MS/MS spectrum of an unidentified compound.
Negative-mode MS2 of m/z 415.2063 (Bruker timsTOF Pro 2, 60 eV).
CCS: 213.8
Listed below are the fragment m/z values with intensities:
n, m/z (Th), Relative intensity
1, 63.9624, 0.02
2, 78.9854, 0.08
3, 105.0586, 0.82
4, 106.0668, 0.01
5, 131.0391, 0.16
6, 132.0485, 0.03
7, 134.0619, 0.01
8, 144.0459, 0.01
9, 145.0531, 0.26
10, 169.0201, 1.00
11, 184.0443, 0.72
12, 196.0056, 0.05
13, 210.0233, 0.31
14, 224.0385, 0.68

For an [M-H]- ion, the uncharged species has mass 415.2063 + 1.0073 = 416.2136 Da.
formula_candidates=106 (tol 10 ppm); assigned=C23H32N2O3S; error=+0.5 ppm; rdbe=9
Given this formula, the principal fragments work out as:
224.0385 C10H10NO3S-, loss of C13H21N
210.0233 C9H8NO3S-, loss of C14H23N
184.0443 C8H10NO2S-, loss of C15H21NO
169.0201 C7H7NO2S-, loss of C16H24NO
105.0586 C7H7N-, loss of C16H24NO3S
Each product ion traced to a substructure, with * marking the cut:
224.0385 *CC(=O)Nc1cc(S(C)(=O)=O)ccc1C
210.0233 *C(=O)Nc1cc(S(C)(=O)=O)ccc1C
184.0443 *Nc1cc(S(C)(=O)=O)ccc1C
105.0586 *Nc1cc(*)ccc1C
Candidate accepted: Cc1ccc(S(C)(=O)=O)cc1NC(=O)CNC(c1ccc(C(C)C)cc1)C(C)C, C23H32N2O3S.
